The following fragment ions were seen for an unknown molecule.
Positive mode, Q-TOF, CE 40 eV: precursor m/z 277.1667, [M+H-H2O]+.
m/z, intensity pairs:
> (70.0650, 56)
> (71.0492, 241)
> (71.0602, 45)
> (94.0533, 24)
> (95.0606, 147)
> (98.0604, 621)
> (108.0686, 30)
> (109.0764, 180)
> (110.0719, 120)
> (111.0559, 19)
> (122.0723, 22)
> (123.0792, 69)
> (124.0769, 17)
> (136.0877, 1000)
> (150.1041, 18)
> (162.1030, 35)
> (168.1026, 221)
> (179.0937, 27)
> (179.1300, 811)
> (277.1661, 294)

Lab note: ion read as [M+H-H2O]+, so M = 277.1667 + 17.0033 = 294.1700 Da.
Neutral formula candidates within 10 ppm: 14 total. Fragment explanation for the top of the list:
C14H22N4O3 +2.7 ppm, 100%
C12H27N2O4P -2.9 ppm, 100%
C8H23N8O2P +6.2 ppm, 99%
C9H20F2N8O -9.6 ppm, 92%
Rather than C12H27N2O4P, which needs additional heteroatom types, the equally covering C14H22N4O3 is selected (+2.7 ppm, RDBE 6).
Fragment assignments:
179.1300 C9H15N4+, loss of C5H6O2
136.0877 C7H10N3+, loss of C7H11NO2
110.0719 C5H8N3+, loss of C9H13NO2
109.0764 C6H9N2+, loss of C8H12N2O2
98.0604 C5H8NO+, loss of C9H13N3O
95.0606 C5H7N2+, loss of C9H14N2O2
71.0602 C3H7N2+, loss of C11H14N2O2
71.0492 C4H7O+, loss of C10H14N4O
70.0650 C4H8N+, loss of C10H13N3O2; pyrrolinium (proline/pyrrolidine immonium)
Fragment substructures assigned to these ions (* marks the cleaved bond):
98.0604 *C1CC(OC)CN1*
71.0492 *CC(C*)OC
The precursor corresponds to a C14H22N4O3 species with structure COC1CC(C(N)=O)N(C(=O)c2cnn(C(C)C)c2C)C1.
